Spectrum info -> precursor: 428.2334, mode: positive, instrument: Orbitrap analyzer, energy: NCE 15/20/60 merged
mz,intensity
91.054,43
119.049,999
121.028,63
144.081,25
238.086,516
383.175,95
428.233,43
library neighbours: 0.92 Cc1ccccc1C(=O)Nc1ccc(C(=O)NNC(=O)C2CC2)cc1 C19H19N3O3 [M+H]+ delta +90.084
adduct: [M+H]+
formula: C27H29N3O2
name: Mozavaptan
smiles: Cc1ccccc1C(=O)Nc1ccc(C(=O)N2CCCC(N(C)C)c3ccccc32)cc1
